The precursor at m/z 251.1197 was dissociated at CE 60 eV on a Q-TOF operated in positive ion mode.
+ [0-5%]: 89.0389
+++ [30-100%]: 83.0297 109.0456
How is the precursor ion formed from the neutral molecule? [M+H]+. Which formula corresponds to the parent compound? C13H15FN2O2. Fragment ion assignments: 109.0456 C7H6F+; 89.0389 C7H5+. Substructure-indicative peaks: 109.0456 = fluorobenzyl. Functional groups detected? imide, tertiary amine, benzene ring, aryl fluoride. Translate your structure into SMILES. CCN(Cc1ccc(F)cc1)C1CC(=O)NC1=O.
